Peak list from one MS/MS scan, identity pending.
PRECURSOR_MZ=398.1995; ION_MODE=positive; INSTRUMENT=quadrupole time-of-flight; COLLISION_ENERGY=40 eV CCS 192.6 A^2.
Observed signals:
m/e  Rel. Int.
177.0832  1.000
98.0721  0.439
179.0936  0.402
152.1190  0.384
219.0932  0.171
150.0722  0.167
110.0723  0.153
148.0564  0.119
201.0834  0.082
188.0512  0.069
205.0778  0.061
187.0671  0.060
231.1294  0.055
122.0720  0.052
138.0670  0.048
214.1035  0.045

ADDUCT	[M+H]+
FORMULA	C21H24FN5O2
GROUPS	amide; benzene ring; indole; pyrazole; aryl fluoride
NAME	N-[1-(cyclopropylmethyl)-4-methyl-1H-pyrazol-5-yl]-2-acetamido-3-(6-fluoro-1H-indol-3-yl)propanamide
SMILES	CC(=O)NC(Cc1c[nH]c2cc(F)ccc12)C(=O)Nc1c(C)cnn1CC1CC1
